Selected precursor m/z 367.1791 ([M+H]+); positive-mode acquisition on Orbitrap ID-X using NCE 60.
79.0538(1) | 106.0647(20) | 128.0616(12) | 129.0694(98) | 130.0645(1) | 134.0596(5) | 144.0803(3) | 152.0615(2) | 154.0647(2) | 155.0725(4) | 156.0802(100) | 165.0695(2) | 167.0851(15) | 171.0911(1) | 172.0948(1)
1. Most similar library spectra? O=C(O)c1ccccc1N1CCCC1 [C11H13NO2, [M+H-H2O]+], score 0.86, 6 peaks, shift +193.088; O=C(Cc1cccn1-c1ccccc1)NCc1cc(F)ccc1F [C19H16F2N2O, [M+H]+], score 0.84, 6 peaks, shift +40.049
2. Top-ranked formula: C25H22N2O
3. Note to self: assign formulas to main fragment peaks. 156.0802 C11H10N+, 129.0694 C10H9+, 106.0647 C7H8N+
4. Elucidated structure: O=C(C(c1ccccc1)c1ccccc1)N1CCc2[nH]c3ccccc3c2C1
